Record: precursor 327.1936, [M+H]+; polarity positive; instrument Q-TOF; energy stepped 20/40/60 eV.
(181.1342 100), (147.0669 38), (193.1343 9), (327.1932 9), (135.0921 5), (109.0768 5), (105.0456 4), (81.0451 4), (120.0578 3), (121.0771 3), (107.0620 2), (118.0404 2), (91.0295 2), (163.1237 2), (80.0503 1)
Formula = C17H22N6O
Fragments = 193.1343 C11H17N2O+; 181.1342 C10H17N2O+; 147.0669 C7H7N4+; 135.0921 C8H11N2+; 120.0578 C6H6N3+; 109.0768 C6H9N2+; 105.0456 C6H5N2+; 81.0451 C4H5N2+
Smiles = CCn1nccc1C1OCCCC1CNc1nc(C)cc(C#N)n1
